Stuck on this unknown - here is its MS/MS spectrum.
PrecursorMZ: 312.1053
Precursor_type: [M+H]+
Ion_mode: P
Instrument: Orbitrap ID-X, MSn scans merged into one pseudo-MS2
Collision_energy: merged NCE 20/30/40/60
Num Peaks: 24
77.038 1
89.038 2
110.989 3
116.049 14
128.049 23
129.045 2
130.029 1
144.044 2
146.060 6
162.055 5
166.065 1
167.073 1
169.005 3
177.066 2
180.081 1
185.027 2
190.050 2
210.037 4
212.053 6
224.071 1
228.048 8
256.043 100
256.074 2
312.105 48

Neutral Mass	311.0980
Neutral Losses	C4H8 (butene) to 256.043
Formula	C18H17NO2S
Smiles	CCCCOC(=O)c1cc(-c2cccs2)nc2ccccc12
